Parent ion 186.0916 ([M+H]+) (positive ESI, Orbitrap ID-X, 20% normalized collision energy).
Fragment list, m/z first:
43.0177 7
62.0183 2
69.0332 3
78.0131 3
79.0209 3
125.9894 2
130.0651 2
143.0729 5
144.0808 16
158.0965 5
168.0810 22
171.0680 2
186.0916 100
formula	C12H11NO
smiles	CC(=O)C=Cc1c[nH]c2ccccc12
